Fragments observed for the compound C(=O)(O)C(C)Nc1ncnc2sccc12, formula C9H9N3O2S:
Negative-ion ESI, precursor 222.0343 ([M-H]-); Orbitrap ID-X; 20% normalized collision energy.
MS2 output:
135.002 9 C6H3N2S-
150.013 9 C6H4N3S-
178.044 100 C8H8N3S-
222.034 53 C9H8N3O2S-
